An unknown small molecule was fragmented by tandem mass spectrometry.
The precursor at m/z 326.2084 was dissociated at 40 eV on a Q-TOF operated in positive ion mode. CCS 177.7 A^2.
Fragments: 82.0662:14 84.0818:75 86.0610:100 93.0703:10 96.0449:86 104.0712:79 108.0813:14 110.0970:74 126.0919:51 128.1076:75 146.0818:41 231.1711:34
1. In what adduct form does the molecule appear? [M+H]+
2. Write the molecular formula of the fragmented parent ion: C16H28N3O4+
3. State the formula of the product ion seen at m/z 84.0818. C5H10N+
4. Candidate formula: C16H27N3O4
5. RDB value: 5
6. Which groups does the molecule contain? amide; tertiary amine; morpholine
7. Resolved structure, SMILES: N1(Cc2cnoc2C)CC(COCC(=O)N(C)C)OC(C)(C)C1
